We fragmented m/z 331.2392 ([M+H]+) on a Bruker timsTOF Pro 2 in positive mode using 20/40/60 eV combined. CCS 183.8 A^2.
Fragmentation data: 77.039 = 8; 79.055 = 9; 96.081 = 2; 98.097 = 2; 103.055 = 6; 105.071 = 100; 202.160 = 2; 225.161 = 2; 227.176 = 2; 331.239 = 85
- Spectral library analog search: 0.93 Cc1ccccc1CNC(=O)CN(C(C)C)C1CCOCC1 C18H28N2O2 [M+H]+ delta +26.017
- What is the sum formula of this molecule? C20H30N2O2
- Give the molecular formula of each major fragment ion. 105.071 C8H9+; 79.055 C6H7+; 77.039 C6H5+
- Product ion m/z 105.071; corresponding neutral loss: C12H22N2O2
- List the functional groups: amide; tertiary amine; benzene ring; piperidine
- Give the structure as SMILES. Cc1ccc(CN2CCC(CNC(=O)C3CCCOC3)CC2)cc1
- Give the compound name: N-({1-[(4-methylphenyl)methyl]piperidin-4-yl}methyl)oxane-3-carboxamide
